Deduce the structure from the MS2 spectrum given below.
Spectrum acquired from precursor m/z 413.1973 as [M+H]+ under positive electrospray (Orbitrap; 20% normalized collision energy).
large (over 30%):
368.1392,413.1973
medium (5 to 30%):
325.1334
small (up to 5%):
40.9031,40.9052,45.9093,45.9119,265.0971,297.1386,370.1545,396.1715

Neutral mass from [M+H]+: 413.1973 - 1.0073 = 412.1900 Da.
59 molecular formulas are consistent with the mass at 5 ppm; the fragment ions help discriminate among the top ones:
C16H26FN8O2P 0.0 ppm, 93%
C25H24N4O2 +0.2 ppm, 94%
C18H29F4N2O2P -0.6 ppm, 93%
C15H22F2N10O2 +1.2 ppm, 93%
Candidate C25H24N4O2 preferred (+0.2 ppm, RDBE 16); candidates such as C15H22F2N10O2 achieve the same coverage only with more heteroatom kinds.
Given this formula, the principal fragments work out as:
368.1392 C23H18N3O2+, loss of dimethylamine or ethylamine (C2H7N)
325.1334 C22H17N2O+, loss of C3H8N2O
Structure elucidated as CN(C)Cc1cccc(N=C(c2ccccc2)c2c(O)[nH]c3cc(C(N)=O)ccc23)c1; its formula is C25H24N4O2.
